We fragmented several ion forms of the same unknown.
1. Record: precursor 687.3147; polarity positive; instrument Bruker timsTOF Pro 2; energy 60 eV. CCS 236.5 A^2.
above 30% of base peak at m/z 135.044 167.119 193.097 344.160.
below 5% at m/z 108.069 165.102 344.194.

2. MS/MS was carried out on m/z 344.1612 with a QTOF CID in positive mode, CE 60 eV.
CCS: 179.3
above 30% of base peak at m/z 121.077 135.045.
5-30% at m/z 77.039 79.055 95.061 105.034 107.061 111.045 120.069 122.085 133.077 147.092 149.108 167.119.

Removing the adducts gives 343.1537 from 687.3147 as [2M+H]+, 343.1539 from 344.1612 as [M+H]+.
Question: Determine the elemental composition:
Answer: C18H21N3O4
Question: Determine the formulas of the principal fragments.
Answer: from the [2M+H]+ precursor, 344.160 C18H22N3O4+; 193.097 C10H13N2O2+; 167.119 C9H15N2O+; 165.102 C9H13N2O+; 135.044 C8H7O2+
Question: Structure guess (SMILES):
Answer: Cn1ccnc1C1OCCCC1C(=O)NCc1ccc2c(c1)OCO2
